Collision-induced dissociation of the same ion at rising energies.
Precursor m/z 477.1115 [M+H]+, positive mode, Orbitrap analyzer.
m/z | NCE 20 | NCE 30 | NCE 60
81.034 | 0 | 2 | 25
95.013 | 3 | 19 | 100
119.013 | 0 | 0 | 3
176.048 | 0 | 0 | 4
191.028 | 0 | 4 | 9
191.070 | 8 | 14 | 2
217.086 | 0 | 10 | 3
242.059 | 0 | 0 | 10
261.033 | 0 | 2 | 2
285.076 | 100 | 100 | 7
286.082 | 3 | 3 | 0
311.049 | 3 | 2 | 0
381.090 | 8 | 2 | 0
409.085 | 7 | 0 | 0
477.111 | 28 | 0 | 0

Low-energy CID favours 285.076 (C16H13O5+), whereas high-energy CID favours 95.013 (C5H3O2+).
FRAGMENTS: 285.076 C16H13O5+, 191.070 C11H11O3+, 95.013 C5H3O2+
FORMULA: C25H20N2O6S
NAME: 5-(2,5-dimethoxyphenyl)-4-(2-furoyl)-3-hydroxy-1-(6-methyl-1,3-benzothiazol-2-yl)-1,5-dihydro-2H-pyrrol-2-one
SMILES: COc1ccc(OC)c(C2C(C(=O)c3ccco3)=C(O)C(=O)N2c2nc3ccc(C)cc3s2)c1
